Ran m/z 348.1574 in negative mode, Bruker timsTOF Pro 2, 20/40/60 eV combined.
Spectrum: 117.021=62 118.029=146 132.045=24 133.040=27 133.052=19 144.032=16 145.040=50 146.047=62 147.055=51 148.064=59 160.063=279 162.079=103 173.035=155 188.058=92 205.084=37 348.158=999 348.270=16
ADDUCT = [M-H]-
CANDIDATE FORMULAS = C10H23N9O3S (+0.6 ppm), C18H19N7O (-1.2 ppm), C13H19F4N7 (+2.5 ppm), C17H23F4NO2 (-5.2 ppm), C20H25F2NS (-8.3 ppm); 48 CHNOPSFCl formulas within 10 ppm
FORMULA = C18H19N7O
FRAGMENTS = 188.058 C8H6N5O-, 173.035 C7H3N5O-, 162.079 C7H8N5-, 160.063 C7H6N5-, 117.021 C5HN4-
SMILES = CN(CC(=O)NCCc1c[nH]c2ccccc12)c1ncnc2nc[nH]c12
